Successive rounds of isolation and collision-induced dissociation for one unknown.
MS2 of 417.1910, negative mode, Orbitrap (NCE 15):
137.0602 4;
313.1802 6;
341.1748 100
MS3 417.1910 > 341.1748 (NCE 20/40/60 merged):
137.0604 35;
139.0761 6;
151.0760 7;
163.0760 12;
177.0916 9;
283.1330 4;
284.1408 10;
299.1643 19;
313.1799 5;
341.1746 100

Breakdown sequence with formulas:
C23H29O7- -(C2H4O3)-> C21H25O4-
Question: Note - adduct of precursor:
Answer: [M+HCOO]-
Question: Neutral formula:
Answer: C22H28O5
Question: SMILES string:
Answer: CC1CC2C3CCC4=CC(=O)C=CC4(C)C3C(=O)CC2(C)C1(O)C(=O)CO
Question: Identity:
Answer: meprednisone
